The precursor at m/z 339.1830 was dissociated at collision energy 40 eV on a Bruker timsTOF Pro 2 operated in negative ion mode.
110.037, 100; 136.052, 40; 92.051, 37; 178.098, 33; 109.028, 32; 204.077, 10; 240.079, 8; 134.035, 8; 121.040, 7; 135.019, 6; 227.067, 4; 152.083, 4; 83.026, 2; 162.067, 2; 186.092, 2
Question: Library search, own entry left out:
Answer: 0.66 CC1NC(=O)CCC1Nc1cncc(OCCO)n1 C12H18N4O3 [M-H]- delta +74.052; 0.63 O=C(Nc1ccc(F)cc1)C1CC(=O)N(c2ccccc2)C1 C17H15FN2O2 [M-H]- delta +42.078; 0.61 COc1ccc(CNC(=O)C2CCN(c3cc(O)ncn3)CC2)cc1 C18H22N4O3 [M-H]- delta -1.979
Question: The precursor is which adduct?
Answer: [M-H]-
Question: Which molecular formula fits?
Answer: C19H24N4O2
Question: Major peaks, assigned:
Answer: 136.052 C6H6N3O-; 110.037 C4H4N3O-; 92.051 C6H6N-
Question: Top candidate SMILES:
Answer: CC(C)Oc1nccnc1N1CCC(C(=O)Nc2ccccc2)CC1
